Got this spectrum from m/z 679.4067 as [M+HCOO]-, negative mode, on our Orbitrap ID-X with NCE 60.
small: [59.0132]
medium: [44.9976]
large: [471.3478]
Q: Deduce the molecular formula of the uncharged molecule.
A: C36H58O9
Q: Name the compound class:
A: Lipids and lipid-like molecules > Prenol lipids
Q: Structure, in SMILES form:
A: CC12CCC3C(C)(CO)C(O)CCC3(C)C1CC=C1C3CC(C)(C)CCC3(C(=O)OC3OC(CO)C(O)C(O)C3O)CCC12C
